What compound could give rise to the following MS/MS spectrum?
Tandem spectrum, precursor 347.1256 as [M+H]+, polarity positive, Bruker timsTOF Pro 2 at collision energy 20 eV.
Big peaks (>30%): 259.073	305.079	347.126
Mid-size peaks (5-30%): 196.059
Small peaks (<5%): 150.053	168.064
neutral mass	346.1174
precursor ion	C12H22F3N2O4S+
fragments	305.079 C9H16F3N2O4S+, 259.073 C8H14F3N2O2S+
neutral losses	C3H6 (propene) to 305.079
formula	C12H21F3N2O4S
rdbe	2
groups	ester, tertiary amine, sulfonamide, pyrrolidine, trifluoromethyl
smiles	CC(C)OC(=O)CN1CC(C(F)(F)F)C(S(=O)(=O)N(C)C)C1
name	rac-propan-2-yl 2-[(3R,4R)-3-(dimethylsulfamoyl)-4-(trifluoromethyl)pyrrolidin-1-yl]acetate
